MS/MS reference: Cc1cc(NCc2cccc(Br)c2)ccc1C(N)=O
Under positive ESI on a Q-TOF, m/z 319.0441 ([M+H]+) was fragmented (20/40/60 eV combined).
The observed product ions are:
BIG PEAKS, above 30% of base peak: 319.0443, 302.0184, 168.9660 | MID-SIZE PEAKS, 5-30%: 276.0385, 90.0472, 89.0392 | SMALL PEAKS, below 5%: 134.0611, 120.0820
